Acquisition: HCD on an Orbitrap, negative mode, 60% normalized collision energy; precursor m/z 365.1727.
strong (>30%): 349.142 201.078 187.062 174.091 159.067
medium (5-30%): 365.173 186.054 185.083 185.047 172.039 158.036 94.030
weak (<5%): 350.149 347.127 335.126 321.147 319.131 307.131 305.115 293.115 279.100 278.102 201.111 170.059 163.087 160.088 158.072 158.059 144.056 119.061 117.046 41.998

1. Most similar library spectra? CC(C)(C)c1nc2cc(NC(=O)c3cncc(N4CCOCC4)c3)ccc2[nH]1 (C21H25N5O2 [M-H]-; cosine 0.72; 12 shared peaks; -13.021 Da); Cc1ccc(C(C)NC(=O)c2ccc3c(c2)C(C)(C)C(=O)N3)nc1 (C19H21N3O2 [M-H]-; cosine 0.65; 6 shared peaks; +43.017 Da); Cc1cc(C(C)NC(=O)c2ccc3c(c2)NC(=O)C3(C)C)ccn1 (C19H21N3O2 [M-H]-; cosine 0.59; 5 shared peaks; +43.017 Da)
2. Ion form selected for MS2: [M-H]-
3. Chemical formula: C19H22N6O2
4. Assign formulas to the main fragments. 349.142 C18H17N6O2-, 201.078 C10H9N4O-, 187.062 C9H7N4O-, 174.091 C9H10N4-, 159.067 C8H7N4-
5. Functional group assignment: amide; benzene ring; pyridine; morpholine; imidazole
6. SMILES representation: CN(C)c1nc2ccc(NC(=O)c3cncc(N4CCOCC4)c3)cc2[nH]1
